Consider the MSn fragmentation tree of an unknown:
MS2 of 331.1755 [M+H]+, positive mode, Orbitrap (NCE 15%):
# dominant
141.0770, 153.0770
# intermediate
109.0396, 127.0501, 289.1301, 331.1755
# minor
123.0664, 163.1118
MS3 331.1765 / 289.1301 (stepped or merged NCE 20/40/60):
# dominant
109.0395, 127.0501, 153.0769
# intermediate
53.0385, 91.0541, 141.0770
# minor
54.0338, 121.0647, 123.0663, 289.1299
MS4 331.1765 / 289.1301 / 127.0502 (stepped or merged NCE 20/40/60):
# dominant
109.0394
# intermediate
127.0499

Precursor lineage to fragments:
C17H23N4O3+, minus C3H6 gives C14H17N4O3+
Formula: C17H22N4O3
Smiles: Cc1ccc(C(C)C)c(OCC(=O)NNC(=O)c2cc(C)[nH]n2)c1
